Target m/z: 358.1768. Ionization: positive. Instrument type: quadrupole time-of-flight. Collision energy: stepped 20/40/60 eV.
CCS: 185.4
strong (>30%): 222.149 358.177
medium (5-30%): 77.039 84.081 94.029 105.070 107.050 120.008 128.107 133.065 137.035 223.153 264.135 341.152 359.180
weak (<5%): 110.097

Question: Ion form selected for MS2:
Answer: [M+H]+
Question: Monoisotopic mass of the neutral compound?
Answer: 357.1689
Question: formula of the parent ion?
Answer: C19H24N3O4+
Question: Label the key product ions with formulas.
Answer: 222.149 C13H20NO2+; 137.035 C6H5N2O2+; 120.008 C6H2NO2+
Question: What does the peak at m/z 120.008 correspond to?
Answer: C6H2NO2+
Question: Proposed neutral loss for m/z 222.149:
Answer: C6H4N2O2
Question: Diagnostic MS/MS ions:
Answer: 77.039 = phenyl
Question: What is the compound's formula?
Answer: C19H23N3O4
Question: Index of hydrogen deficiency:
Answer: 10
Question: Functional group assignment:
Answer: amide, benzene ring, morpholine
Question: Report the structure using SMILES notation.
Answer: c1cccc(OCC2CN(C(=O)c3cc(C(N)=O)c[nH]3)CC(C)(C)O2)c1
